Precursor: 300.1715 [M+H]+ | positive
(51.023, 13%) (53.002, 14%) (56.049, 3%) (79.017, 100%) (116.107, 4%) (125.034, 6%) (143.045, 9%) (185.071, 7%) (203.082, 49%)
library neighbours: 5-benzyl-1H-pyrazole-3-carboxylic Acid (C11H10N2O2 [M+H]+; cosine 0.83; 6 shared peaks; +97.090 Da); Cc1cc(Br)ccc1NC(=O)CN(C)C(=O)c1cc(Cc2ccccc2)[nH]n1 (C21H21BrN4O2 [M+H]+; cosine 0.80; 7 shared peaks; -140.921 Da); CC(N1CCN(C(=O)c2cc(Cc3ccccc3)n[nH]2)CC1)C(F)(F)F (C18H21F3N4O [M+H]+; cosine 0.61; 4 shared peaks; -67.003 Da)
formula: C17H21N3O2
fragments: 203.082 C11H11N2O2+, 185.071 C11H9N2O+, 116.107 C6H14NO+, 79.017 C5H3O+, 56.049 C3H6N+, 53.002 C3HO+, 51.023 C4H3+
smiles: CCC1CN(C(=O)c2cc(Cc3ccccc3)[nH]n2)CCO1
instrument: Orbitrap ID-X
collision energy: NCE 60%
